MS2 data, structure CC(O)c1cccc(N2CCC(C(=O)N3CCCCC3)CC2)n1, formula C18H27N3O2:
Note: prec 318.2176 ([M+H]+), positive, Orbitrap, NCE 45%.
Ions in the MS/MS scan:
m/e	Intensity
86.096	9
133.076	9
187.123	100
189.138	9
205.133	11
215.118	82
217.133	11
300.207	13
